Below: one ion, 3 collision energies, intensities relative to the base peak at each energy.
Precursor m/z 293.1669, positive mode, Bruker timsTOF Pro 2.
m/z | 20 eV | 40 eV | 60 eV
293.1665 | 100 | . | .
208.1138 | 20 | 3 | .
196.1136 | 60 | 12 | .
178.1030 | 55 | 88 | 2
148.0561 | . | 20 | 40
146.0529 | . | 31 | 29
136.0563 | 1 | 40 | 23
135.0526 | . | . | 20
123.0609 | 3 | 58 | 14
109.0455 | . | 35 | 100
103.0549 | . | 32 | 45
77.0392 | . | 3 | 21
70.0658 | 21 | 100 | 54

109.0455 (C7H6F+) becomes the base peak at high energy, while 293.1665 (C16H22FN2O2+) holds that role at low energy.
Adduct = [M+H]+
Fragments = 208.1138 C12H15FNO+, 196.1136 C11H15FNO+, 178.1030 C11H13FN+, 148.0561 C9H7FN+, 146.0529 C10H7F+, 136.0563 C8H7FN+, 123.0609 C8H8F+, 109.0455 C7H6F+
Formula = C16H21FN2O2
Smiles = CC1CN(C(=O)CNC2CC2)CC(c2ccc(F)cc2)O1
